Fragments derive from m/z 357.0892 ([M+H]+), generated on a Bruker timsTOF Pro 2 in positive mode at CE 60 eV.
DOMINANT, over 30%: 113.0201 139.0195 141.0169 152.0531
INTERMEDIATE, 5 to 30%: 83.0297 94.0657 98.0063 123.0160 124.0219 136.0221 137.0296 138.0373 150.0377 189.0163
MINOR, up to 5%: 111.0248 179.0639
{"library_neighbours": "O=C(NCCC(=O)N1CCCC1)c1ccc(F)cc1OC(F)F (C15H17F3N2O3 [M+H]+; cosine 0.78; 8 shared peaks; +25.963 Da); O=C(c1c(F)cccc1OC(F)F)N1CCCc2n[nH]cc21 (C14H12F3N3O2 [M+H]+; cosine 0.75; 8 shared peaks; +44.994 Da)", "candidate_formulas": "C8H20ClF3N6S2 (-3.4 ppm), C16H15F3N2O2S (+3.6 ppm), C13H19ClF6S (+5.3 ppm), C15H15ClF2N4O2 (-9.1 ppm); 130 CHNOPSFCl formulas within 10 ppm", "formula": "C16H15F3N2O2S", "fragments": "152.0531 C8H10NS+; 139.0195 C7H4FO2+; 137.0296 C7H7NS+; 124.0219 C6H6NS+; 113.0201 C6H3F2+", "smiles": "O=C(c1c(F)cccc1OC(F)F)N1CCC(c2nccs2)CC1"}
